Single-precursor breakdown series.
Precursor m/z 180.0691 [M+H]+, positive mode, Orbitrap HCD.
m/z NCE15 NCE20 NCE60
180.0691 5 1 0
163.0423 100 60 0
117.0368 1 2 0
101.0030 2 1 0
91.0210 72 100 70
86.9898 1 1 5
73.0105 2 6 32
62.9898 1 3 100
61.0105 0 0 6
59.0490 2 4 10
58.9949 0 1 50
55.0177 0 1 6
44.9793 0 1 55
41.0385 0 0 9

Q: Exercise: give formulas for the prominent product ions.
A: 163.0423 C6H11O3S+; 91.0210 C3H7OS+; 73.0105 C3H5S+; 59.0490 C3H7O+; 58.9949 C2H3S+; 44.9793 CHS+
Q: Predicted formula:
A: C6H13NO3S
Q: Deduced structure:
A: NC(CSCCCO)C(=O)O
Q: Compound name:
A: Fudosteine
